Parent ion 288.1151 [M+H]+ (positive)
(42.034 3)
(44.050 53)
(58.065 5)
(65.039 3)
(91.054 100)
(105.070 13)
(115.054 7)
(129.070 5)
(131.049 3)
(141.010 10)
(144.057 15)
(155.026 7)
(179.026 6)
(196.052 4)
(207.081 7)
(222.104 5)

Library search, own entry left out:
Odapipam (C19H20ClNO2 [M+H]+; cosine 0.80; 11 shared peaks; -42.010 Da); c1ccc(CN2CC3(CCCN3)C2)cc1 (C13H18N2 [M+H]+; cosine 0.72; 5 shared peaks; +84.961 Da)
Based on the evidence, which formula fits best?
C17H18ClNO
Elemental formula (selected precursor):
C17H19ClNO+
For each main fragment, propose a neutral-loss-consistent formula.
207.081 C15H11O+; 141.010 C7H6ClO+; 105.070 C8H9+; 91.054 C7H7+; 44.050 C2H6N+
Based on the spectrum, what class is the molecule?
Organoheterocyclic compounds > Benzazepines
Identity:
UNII-UGT5535REQ
Any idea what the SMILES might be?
CN1CCc2cc(Cl)c(O)cc2C(c2ccccc2)C1
Instrument:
Orbitrap ID-X
Energy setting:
NCE 60%
